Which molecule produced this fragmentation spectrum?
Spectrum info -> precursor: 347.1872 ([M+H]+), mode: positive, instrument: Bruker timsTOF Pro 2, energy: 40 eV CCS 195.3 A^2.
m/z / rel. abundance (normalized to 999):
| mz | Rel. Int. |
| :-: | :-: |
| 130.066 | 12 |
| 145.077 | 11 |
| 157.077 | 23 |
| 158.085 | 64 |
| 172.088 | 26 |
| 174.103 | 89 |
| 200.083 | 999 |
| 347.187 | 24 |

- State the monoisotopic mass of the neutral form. 346.1794
- Product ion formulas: 200.083 C11H10N3O+, 174.103 C10H12N3+, 158.085 C10H10N2+
- Give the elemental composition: C21H22N4O
- How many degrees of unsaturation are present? 13
- Which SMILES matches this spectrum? O=C(NCc1ccc(-n2ccnc2)cc1)NCC1CCc2ccccc21
- Structure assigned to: 3-[(2,3-dihydro-1H-inden-1-yl)methyl]-1-{[4-(1H-imidazol-1-yl)phenyl]methyl}urea
